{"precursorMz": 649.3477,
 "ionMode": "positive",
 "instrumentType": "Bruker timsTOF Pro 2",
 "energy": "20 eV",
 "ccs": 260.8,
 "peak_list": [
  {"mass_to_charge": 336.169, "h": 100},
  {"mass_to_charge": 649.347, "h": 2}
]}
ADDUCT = [2M+Na]+
FORMULA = C18H23N3O2
FRAGMENTS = 336.169 C18H23N3NaO2+
